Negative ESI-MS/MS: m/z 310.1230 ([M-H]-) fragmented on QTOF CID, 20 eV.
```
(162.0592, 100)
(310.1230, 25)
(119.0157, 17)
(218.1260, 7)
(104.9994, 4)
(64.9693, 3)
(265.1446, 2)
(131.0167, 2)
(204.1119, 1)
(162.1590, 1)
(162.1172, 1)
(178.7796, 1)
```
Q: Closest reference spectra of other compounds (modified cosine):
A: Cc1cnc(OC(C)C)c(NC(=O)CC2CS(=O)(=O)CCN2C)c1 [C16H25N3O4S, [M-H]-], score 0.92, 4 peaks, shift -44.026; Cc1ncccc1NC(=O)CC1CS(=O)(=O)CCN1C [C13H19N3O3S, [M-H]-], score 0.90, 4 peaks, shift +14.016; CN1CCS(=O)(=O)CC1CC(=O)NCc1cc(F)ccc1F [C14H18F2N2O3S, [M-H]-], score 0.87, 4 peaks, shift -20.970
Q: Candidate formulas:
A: C14H21N3O3S (-0.3 ppm), C11H19F2N3O5 (+3.2 ppm), C13H26ClNO3S (-6.2 ppm), C11H20ClF2N5O (-7.0 ppm); 35 CHNOPSFCl formulas within 10 ppm
Q: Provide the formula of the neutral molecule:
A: C14H21N3O3S
Q: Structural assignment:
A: Cc1ccc(NC(=O)CC2CS(=O)(=O)CCN2C)c(C)n1
